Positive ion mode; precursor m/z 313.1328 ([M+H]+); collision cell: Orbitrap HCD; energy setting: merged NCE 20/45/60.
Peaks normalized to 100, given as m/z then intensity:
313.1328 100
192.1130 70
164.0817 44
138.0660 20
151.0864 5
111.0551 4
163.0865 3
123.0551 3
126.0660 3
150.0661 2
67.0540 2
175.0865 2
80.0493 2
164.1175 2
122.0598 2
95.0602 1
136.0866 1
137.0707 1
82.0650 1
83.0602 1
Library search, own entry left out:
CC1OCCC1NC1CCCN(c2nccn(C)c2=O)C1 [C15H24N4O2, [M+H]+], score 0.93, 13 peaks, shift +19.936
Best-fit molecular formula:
C13H20N4O3S
Structure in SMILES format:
C1CC1S(=O)(=O)NC1CCCN(c2nccn(C)c2=O)C1
